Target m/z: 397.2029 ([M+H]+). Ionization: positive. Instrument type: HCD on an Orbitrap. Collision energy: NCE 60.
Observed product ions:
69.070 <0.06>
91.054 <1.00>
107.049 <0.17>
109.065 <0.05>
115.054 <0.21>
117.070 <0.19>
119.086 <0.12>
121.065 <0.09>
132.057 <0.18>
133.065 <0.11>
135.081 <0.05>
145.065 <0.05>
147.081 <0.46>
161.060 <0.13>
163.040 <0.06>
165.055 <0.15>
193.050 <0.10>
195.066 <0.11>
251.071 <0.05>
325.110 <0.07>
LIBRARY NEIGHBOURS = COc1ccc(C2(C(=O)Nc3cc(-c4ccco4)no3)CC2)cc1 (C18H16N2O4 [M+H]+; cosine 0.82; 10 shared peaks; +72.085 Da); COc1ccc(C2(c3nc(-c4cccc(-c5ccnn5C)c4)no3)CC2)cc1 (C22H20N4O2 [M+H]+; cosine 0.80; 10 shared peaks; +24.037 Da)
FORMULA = C24H28O5
DIAGNOSTIC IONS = 121.065 = methoxybenzyl; 107.049 = hydroxybenzyl; 91.054 = benzyl/tropylium
CLASS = Linear 1,3-diarylpropanoids / Chalcones and dihydrochalcones
SMILES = COc1ccc(C=CC(=O)c2c(OC)cc(OC)c(CC=C(C)C)c2OC)cc1
NAME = (E)-3-(4-methoxyphenyl)-1-[2,4,6-trimethoxy-3-(3-methylbut-2-enyl)phenyl]prop-2-en-1-one
